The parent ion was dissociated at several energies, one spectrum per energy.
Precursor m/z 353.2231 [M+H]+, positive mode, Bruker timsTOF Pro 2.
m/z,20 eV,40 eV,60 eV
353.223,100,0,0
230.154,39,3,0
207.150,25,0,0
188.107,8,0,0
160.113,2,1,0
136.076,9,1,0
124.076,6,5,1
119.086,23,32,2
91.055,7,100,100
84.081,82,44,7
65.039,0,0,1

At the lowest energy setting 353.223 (C22H29N2O2+) is the base peak; at the highest, 91.055 (C7H7+) is.
1. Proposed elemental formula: C22H28N2O2
2. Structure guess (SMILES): CCC(C(=O)N1CCC(Nc2cccc(OC)c2)CC1)c1ccccc1
